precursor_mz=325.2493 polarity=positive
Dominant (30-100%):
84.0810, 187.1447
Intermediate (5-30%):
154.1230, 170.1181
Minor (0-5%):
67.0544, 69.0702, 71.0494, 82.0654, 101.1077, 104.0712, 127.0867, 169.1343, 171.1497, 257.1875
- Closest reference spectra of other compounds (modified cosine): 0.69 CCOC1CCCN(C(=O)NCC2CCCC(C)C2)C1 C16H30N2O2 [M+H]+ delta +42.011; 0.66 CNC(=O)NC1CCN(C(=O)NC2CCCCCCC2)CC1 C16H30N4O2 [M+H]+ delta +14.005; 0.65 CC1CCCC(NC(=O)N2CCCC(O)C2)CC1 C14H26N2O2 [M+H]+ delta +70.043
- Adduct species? [M+H]+
- What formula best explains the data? C18H32N2O3
- Any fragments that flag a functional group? 84.0810 = tetrahydropyridinium (piperidine type)
- Any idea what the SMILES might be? CCCC(=O)N1CCC(NC(=O)C(CC)OC2CCCC2)CC1
- MS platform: Bruker timsTOF Pro 2
- Collision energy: 40 eV
- Collision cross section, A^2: 185.2
